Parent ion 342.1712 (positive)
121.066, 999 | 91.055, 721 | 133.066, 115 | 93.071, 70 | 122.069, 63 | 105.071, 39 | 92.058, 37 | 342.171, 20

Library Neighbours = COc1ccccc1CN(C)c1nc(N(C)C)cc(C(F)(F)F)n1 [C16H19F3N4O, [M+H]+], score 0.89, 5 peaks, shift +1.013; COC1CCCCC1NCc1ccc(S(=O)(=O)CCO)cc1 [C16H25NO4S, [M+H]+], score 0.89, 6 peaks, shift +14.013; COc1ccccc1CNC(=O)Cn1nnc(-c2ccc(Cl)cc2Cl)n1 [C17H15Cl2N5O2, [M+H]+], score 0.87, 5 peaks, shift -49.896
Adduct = [M+H]+
Formula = C20H23NO4
Fragments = 133.066 C9H9O+; 121.066 C8H9O+; 105.071 C8H9+; 93.071 C7H9+; 91.055 C7H7+
Smiles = COc1ccccc1CN(CCO)C(=O)C1OCCc2ccccc21
Instrument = Bruker timsTOF Pro 2
Collision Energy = 20/40/60 eV combined
Ccs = 176.3
